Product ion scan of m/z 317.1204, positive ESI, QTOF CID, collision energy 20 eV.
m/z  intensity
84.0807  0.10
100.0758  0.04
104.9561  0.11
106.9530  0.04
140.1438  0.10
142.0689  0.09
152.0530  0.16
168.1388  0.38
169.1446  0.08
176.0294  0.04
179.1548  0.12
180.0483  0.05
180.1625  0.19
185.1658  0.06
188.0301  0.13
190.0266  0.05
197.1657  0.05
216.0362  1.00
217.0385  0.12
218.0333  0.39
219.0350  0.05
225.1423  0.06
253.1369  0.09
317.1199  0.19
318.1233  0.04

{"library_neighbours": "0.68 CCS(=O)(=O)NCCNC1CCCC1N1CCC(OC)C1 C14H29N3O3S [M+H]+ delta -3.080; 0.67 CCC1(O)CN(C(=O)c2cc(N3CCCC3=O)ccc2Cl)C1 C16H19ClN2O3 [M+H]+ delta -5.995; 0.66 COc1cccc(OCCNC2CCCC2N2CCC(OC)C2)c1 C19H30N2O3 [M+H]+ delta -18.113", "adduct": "[M+H]+", "formula": "C13H21ClN4OS", "groups": "amide, secondary amine, aryl chloride", "smiles": "n1nc(CNC2(C(=O)NCC(C)C)CCCC2)c(Cl)s1"}
